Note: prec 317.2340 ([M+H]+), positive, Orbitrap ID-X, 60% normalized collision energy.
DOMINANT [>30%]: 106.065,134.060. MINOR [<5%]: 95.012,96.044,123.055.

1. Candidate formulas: C18H28N4O (+1.3 ppm), C15H29FN4O2 (-2.3 ppm), C8H26F2N10O (+2.6 ppm), C16H33N2O2P (-3.9 ppm); 6 CHNOPSFCl formulas within 5 ppm
2. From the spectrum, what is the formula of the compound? C18H28N4O
3. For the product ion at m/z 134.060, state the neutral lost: C10H21N3
4. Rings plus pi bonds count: 7
5. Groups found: amide; tertiary amine; pyridine; piperazine; pyrrolidine
6. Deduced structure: C1CN(C2CCN(C(=O)CCc3ccccn3)C2)CCN1CC
